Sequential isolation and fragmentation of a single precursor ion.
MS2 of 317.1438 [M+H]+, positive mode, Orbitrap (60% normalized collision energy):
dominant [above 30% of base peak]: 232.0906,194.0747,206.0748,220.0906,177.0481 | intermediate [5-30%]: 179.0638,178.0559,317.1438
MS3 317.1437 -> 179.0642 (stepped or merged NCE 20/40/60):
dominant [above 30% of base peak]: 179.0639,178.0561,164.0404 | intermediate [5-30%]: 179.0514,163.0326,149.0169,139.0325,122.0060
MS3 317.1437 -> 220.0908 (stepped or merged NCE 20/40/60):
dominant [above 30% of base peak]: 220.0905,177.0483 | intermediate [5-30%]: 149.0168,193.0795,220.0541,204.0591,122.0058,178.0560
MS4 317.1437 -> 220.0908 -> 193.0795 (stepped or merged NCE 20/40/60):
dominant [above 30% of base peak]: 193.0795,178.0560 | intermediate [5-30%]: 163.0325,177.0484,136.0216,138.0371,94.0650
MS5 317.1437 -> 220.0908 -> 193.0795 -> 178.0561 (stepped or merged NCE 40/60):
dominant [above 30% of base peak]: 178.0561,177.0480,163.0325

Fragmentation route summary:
C16H21N4OS+ -(C7H10N2O)-> C9H11N2S+
C16H21N4OS+ -(C5H7NO)-> C11H14N3S+ -(CHN)-> C10H13N2S+ -(CH3)-> C9H10N2S+
Formula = C16H20N4OS
Smiles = CCc1nc(N2CCN3C(=O)CCC3C2)c2scc(C)c2n1
